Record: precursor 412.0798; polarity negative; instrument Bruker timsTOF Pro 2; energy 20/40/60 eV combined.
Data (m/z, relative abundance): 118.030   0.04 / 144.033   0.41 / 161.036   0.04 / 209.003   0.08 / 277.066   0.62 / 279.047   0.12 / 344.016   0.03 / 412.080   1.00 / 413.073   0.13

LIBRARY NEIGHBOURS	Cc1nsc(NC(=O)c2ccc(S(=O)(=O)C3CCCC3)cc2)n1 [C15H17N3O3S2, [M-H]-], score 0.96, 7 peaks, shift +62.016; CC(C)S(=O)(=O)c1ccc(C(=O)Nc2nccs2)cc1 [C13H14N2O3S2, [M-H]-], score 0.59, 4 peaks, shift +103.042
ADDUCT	[M-H]-
NEUTRAL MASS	413.0868
FORMULA	C20H19N3O3S2
FRAGMENTS	118.030 C7H4NO-
GROUPS	amide; sulfone; benzene ring
SMILES	N(C(=O)c1ccc(S(=O)(=O)C2CCCC2)cc1)c1nc(-c2ccccc2)ns1
